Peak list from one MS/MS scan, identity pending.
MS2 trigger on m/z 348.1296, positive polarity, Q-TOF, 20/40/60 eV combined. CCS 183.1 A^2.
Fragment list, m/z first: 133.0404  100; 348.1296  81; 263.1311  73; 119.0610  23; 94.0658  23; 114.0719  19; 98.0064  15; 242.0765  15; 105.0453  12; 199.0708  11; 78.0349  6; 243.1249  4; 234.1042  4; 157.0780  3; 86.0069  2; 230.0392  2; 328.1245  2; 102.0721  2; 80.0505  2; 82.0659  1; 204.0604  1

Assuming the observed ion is [M+H]+, M is 348.1296 - 1.0073 = 347.1223 Da.
formula_candidates=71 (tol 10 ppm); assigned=C16H18FN5OS; error=+2.1 ppm; rdbe=10
Consistent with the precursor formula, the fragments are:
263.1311 C13H16FN4O+, loss of C3H3NS
242.0765 C10H13FN3OS+, loss of C6H6N2
133.0404 C7H5N2O+, loss of C9H14FN3S
114.0719 C6H9FN+, loss of C10H10N4OS
98.0064 C4H4NS+, loss of C12H15FN4O
Fragment-to-structure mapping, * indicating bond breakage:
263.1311 *CN1CC(F)CC1CNC(=O)c1cc(C#N)cn1C
242.0765 *C(=O)NCC1CC(F)CN1Cc1nccs1
133.0404 *C(=O)c1cc(C#N)cn1C
114.0719 *CC1CC(F)CN1C*
Formula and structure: C16H18FN5OS; Cn1cc(C#N)cc1C(=O)NCC1CC(F)CN1Cc1nccs1
